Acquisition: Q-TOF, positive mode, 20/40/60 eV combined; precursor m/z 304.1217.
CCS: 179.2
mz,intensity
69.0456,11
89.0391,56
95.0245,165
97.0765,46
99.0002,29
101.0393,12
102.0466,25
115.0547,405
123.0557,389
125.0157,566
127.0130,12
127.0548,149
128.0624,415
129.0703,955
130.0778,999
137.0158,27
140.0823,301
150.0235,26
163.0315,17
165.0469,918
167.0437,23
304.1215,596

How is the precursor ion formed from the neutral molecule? [M+H]+. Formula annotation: C16H18ClN3O. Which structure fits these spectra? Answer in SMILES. C1C(NC(=O)c2cnn(CC)c2)CC1c1ccccc1Cl. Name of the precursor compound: 1-ethyl-N-[(1r,3r)-3-(2-chlorophenyl)cyclobutyl]-1H-pyrazole-4-carboxamide.
